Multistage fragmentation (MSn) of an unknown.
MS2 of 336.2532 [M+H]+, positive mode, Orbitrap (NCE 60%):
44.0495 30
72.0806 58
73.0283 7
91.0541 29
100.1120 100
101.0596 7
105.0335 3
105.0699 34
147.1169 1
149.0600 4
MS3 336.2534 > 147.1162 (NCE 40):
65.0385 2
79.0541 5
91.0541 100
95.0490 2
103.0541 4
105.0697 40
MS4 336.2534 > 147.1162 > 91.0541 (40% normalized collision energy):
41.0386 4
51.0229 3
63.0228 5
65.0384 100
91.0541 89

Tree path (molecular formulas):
C20H34NO3+ -(C9H19NO3)-> C11H15+ -(C4H8)-> C7H7+
Q: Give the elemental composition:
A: C20H33NO3
Q: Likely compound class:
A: Benzenoids > Benzene and substituted derivatives > Phenylpropanes
Q: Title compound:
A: Oxeladin
Q: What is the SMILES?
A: CCN(CC)CCOCCOC(=O)C(CC)(CC)c1ccccc1
